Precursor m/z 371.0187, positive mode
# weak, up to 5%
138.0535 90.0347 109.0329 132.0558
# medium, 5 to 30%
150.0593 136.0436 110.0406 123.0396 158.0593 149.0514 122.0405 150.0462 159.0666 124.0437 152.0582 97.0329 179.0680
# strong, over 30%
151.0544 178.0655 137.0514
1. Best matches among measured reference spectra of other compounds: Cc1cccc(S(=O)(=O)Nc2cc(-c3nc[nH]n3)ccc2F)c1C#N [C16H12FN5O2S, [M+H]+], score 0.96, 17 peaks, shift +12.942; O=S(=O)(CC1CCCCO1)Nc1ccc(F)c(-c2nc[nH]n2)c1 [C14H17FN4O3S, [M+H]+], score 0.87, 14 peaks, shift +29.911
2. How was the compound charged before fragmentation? [M+H]+
3. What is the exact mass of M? 370.0103
4. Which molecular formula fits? C14H9ClF2N4O2S
5. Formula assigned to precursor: C14H10ClF2N4O2S+
6. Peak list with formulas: 159.0666 C8H7N4+, 110.0406 C6H5FN+
7. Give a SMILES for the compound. c1c(-c2nc[nH]n2)ccc(F)c1NS(=O)(=O)c1c(F)cccc1Cl
8. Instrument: Bruker timsTOF Pro 2
9. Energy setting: 60 eV
10. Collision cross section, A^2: 177.5
